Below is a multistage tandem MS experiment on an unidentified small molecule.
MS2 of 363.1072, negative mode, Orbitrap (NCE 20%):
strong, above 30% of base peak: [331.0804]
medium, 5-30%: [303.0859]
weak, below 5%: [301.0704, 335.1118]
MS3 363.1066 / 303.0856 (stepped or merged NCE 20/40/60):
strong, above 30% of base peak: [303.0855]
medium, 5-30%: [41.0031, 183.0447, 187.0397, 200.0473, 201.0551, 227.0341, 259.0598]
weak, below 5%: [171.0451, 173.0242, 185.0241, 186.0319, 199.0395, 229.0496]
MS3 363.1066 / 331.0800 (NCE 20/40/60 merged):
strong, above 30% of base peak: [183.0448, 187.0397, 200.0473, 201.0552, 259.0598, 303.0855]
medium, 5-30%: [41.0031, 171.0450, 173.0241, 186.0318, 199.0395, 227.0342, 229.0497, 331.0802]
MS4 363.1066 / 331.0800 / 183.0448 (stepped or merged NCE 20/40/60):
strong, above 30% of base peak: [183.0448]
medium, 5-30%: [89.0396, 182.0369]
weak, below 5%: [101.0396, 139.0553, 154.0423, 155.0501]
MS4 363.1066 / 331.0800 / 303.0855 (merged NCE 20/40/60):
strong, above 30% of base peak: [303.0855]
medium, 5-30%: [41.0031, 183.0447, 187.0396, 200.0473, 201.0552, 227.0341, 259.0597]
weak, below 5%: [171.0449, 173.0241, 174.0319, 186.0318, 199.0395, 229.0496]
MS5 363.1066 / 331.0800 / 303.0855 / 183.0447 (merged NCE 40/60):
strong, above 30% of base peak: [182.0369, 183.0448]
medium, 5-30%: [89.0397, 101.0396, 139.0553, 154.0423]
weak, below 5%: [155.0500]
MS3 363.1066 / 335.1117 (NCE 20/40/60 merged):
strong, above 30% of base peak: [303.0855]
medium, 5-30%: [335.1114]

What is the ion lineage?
C18H19O8-, minus C2H4O2 gives C16H15O6-
C18H19O8-, minus CH4O gives C17H15O7-, minus C5H8O5 gives C12H7O2-
C18H19O8-, minus CH4O gives C17H15O7-, minus CO gives C16H15O6-, minus C4H8O4 gives C12H7O2-
C18H19O8-, minus CO gives C17H19O7-
1. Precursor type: [M-H]-
2. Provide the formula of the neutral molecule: C18H20O8
3. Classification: Indanones
4. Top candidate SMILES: COC(=O)CC1CC2(C(=O)c3c(O)cccc3C2(O)C(=O)OC)C(C)O1
